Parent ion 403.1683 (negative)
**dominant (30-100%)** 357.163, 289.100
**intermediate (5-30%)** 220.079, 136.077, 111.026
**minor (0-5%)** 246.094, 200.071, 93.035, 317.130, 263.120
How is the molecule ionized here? [M+HCOO]-. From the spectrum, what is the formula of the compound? C20H23FN2O3. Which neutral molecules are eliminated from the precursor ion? CH2O2 (formic acid from the adduct) to 357.163. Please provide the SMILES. C1C(NC(=O)C2CC23CC3)CC12CCN(C(=O)c1cc(O)ccc1F)C2. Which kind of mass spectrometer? Bruker timsTOF Pro 2. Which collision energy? 40 eV. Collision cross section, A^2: 196.2.
